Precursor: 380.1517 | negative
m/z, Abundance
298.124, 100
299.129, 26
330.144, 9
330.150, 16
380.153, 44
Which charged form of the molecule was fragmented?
[M+HCOO]-
Which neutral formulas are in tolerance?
C18H22FNO4 (+0.6 ppm), C15H22N5O2P (+7.1 ppm), C8H21ClF3N9 (-7.6 ppm); 40 CHNOPSFCl formulas within 10 ppm
Elemental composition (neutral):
C18H22FNO4
functional_groups:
amide; alcohol; benzene ring; pyrrolidine; aryl fluoride
Compound:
(1R,2S,3R)-5-[2-(3-fluorophenyl)-3-methylpyrrolidine-1-carbonyl]cyclohex-4-ene-1,2,3-triol
Give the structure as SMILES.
Fc1cccc(C2C(C)CCN2C(=O)C2=CC(O)C(O)C(O)C2)c1
Instrument:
Bruker timsTOF Pro 2
CE:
20 eV
Collision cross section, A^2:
183.1
